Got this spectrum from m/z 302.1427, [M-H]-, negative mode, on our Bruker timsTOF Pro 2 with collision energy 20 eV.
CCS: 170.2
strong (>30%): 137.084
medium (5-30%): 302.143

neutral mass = 303.1495
candidate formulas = C15H18FN5O (+1.4 ppm), C11H23F2NO6 (+2.1 ppm), C10H24F2N3O3P (-7.8 ppm), C17H21NO4 (+9.6 ppm); 23 CHNOPSFCl formulas within 10 ppm
formula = C15H18FN5O
precursor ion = C15H17FN5O-
fragments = 137.084 C6H9N4-
smiles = O=C(NCCc1ccc(F)cc1)N1CCCC1c1nc[nH]n1
